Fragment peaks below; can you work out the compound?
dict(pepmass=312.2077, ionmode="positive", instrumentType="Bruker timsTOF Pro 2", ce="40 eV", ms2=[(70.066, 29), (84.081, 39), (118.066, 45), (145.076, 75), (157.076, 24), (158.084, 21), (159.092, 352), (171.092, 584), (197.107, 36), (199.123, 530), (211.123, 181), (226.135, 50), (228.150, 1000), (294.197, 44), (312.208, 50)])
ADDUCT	[M+H]+
FORMULA	C19H25N3O
SMILES	CC(C)CC(=O)N1CCCC(c2nc(-c3ccccc3)c[nH]2)C1
